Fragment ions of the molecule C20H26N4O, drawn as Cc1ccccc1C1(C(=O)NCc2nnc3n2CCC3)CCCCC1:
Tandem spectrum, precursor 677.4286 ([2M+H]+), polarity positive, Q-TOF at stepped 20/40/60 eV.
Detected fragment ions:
strong (>30%): 339.219 [C20H27N4O+]
medium (5-30%): 139.098 [C6H11N4+] 173.132 [C13H17+]
weak (<5%): 105.070 [C8H9+] 122.071 [C6H8N3+]
CCS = 258.9
